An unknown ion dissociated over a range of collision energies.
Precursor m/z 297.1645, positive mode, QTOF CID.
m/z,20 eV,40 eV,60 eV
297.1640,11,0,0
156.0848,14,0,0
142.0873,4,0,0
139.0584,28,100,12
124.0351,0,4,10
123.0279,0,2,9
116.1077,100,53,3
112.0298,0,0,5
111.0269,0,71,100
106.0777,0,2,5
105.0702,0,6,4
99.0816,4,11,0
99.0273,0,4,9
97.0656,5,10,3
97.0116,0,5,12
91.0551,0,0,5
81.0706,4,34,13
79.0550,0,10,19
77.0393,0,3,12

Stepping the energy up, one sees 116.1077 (C6H14NO+) lose its lead to 111.0269 (C6H7S+).
By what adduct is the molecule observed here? [M+H]+
Assign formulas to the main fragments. 156.0848 C8H14NS+; 139.0584 C8H11S+; 124.0351 C7H8S+; 116.1077 C6H14NO+; 111.0269 C6H7S+; 99.0816 C6H11O+; 97.0656 C6H9O+; 97.0116 C5H5S+
Formula: C15H24N2O2S
What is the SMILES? Cc1ccc(CC(C)NC(=O)NCCC2CCCO2)s1
